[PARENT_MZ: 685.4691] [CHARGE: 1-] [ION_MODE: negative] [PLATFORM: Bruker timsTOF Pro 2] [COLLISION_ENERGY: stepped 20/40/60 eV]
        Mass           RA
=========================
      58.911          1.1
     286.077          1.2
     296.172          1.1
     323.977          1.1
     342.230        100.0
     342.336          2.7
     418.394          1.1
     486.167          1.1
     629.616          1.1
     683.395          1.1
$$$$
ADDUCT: [2M-H]-
NEUTRAL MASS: 343.2372
FORMULA: C19H29N5O
SMILES: Cc1nn(C(C)(C)C)cc1C(=O)Nc1cc(CC2CCCCC2)n[nH]1
